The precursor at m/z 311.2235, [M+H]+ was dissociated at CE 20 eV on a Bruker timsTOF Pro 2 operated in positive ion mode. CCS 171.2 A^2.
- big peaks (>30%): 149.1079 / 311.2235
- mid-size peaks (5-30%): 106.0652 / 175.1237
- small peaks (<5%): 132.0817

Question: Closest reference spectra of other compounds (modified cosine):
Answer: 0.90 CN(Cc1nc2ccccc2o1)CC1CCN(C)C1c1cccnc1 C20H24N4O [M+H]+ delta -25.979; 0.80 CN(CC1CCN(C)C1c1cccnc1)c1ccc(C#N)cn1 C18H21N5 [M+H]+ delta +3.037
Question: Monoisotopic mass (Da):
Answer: 310.2157
Question: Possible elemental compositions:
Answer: C19H26N4 (+1.5 ppm), C9H24F2N10 (+2.8 ppm), C13H28F2N4O2 (-5.8 ppm), C18H30O4 (+5.8 ppm), C15H32ClFN2O (-8.0 ppm); 14 CHNOPSFCl formulas within 10 ppm
Question: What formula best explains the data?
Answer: C19H26N4
Question: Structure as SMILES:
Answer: CC(c1ccccn1)N(C)CC1CCN(C)C1c1cccnc1
